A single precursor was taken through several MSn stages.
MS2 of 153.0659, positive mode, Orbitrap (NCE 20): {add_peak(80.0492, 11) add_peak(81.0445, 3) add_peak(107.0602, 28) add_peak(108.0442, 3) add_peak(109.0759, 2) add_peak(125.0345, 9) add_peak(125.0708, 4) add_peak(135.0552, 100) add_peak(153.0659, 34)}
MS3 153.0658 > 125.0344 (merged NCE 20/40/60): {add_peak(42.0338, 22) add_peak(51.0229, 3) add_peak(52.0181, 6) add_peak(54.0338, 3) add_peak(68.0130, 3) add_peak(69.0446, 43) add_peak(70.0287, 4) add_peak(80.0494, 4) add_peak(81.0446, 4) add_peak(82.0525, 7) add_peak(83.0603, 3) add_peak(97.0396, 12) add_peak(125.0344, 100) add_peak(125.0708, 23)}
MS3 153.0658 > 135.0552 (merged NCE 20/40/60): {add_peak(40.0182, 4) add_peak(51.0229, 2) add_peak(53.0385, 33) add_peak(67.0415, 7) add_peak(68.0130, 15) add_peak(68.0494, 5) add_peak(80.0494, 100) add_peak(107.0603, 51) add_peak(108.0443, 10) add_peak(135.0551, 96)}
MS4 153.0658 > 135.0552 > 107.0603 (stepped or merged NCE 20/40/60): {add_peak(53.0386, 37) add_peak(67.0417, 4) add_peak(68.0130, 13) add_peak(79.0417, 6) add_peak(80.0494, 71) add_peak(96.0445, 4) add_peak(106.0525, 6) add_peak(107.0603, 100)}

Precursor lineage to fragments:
C7H9N2O2+ -(C2H4)-> C5H5N2O2+
C7H9N2O2+ -(H2O)-> C7H7N2O+ -(CO)-> C6H7N2+
Selected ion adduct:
[M+H]+
Elemental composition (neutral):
C7H8N2O2
Enter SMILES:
O=C(O)c1cn[nH]c1C1CC1
